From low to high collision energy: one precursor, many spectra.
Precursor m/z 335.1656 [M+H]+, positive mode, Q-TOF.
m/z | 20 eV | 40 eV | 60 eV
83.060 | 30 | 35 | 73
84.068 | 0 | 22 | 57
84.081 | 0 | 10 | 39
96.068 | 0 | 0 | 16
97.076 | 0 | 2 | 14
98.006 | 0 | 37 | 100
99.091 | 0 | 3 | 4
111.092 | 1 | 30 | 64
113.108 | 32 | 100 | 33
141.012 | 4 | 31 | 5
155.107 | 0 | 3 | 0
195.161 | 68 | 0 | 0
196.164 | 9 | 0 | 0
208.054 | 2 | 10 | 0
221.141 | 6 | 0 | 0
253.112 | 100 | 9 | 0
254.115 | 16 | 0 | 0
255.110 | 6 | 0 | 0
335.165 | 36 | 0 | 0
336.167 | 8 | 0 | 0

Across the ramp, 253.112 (C11H17N4OS+) is the base peak at the low end and 98.006 (C4H4NS+) at the high end.
Assigned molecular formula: C15H22N6OS
Propose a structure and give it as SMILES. CCN1CCN(C(=O)NCc2cscn2)CC1c1nccn1C
